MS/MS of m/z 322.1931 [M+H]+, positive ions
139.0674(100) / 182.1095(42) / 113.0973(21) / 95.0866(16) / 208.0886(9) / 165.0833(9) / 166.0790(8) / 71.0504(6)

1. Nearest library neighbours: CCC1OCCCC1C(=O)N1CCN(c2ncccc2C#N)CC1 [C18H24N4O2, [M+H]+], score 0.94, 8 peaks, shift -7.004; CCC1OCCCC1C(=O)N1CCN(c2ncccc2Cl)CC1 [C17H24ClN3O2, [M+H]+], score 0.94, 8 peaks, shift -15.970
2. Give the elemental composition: C17H24FN3O2
3. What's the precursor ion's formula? C17H25FN3O2+
4. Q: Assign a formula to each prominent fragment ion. 208.0886 C10H11FN3O+, 182.1095 C9H13FN3+, 139.0674 C7H8FN2+, 113.0973 C7H13O+, 95.0866 C7H11+
5. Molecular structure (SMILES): CCC1OCCCC1C(=O)N1CCN(c2ncccc2F)CC1
6. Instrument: Bruker timsTOF Pro 2
7. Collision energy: 40 eV
8. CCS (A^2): 174.4
